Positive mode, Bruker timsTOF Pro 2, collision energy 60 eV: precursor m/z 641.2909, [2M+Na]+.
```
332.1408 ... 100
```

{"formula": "C15H23N3O2S", "precursor_ion": "C30H46N6NaO4S2+", "rdbe": "6"}
